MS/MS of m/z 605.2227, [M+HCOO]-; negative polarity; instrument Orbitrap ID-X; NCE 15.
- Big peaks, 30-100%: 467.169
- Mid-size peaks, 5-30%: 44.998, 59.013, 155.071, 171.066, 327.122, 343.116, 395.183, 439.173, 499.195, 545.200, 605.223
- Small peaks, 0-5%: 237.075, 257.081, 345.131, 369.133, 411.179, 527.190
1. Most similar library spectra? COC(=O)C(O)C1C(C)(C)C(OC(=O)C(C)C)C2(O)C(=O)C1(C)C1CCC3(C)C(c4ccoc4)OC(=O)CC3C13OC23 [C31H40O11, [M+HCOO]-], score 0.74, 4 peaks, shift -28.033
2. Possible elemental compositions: C30H35ClF2N2O4 (-1.5 ppm), C25H38ClFN4O5S (+1.7 ppm), C28H35Cl2FN6O (+2.1 ppm), C29H36O11 (-2.3 ppm), C22H36ClF3N4O7 (+3.6 ppm); 261 CHNOPSFCl formulas within 5 ppm
3. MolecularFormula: C29H36O11
4. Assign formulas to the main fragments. 499.195 C27H31O9-, 467.169 C26H27O8-, 343.116 C19H19O6-, 327.122 C19H19O5-, 171.066 C8H11O4-, 155.071 C8H11O3-, 59.013 C2H3O2-, 44.998 CHO2-
5. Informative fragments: 59.013 = acetate or sugar cross-ring ion
6. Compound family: Lipids and lipid-like molecules > Prenol lipids > Triterpenoids
7. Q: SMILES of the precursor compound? O=C(C)OC1C(C)(C)C(C(O)C(=O)OC)C2(C)C(=O)C1(O)C1OC13C1CC(=O)OC(c4ccoc4)C1(C)CCC23
